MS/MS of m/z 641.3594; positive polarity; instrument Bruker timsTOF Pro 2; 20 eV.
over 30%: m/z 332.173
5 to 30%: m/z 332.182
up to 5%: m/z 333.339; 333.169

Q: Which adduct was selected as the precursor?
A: [2M+Na]+
Q: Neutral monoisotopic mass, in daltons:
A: 309.1841
Q: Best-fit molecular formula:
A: C19H23N3O
Q: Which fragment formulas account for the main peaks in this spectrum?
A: 332.173 C19H23N3NaO+
